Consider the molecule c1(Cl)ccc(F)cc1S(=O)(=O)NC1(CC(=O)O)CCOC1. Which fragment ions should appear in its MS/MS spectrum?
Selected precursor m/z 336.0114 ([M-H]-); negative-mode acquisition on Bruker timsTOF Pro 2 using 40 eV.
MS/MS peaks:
s 30-100%:
207.9642 [C6H4ClFNO2S-]	144.0021
m 5-30%:
77.9662 [NO2S-]	108.0262
CCS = 163.6
